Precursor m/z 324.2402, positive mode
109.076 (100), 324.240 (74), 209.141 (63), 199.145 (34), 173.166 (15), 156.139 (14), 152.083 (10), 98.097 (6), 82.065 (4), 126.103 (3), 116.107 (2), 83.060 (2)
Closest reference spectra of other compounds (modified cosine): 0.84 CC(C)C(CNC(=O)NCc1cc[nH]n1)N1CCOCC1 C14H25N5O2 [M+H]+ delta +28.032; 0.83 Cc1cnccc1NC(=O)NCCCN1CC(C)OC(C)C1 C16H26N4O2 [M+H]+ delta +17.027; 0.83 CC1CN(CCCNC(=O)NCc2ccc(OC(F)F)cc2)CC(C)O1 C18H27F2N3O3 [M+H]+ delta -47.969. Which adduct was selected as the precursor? [M+H]+. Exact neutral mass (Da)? 323.2321. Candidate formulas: C16H29N5O2 (+2.5 ppm), C15H34ClN3O2 (-3.2 ppm), C11H30ClN9 (+5.1 ppm); 9 CHNOPSFCl formulas within 10 ppm. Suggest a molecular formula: C16H29N5O2. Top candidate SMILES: CC1CN(C(C)CNC(=O)NCCc2cnn(C)c2)CC(C)O1. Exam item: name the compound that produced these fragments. 1-[2-(2,6-dimethylmorpholin-4-yl)propyl]-3-[2-(1-methyl-1H-pyrazol-4-yl)ethyl]urea. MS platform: Bruker timsTOF Pro 2. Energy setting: 20/40/60 eV combined. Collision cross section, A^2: 174.1.
